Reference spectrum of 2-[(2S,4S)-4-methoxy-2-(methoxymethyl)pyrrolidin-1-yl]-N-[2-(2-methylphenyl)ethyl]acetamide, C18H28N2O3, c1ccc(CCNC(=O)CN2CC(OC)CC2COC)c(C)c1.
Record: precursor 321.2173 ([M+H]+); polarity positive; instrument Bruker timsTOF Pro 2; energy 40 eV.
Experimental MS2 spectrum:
86.0601/13 [C4H8NO+]
94.0654/34 [C6H8N+]
96.0810/10 [C6H10N+]
97.0650/10 [C6H9O+]
119.0856/8 [C9H11+]
126.0917/24 [C7H12NO+]
128.1071/10 [C7H14NO+]
158.1181/100 [C8H16NO2+]
CCS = 176.8
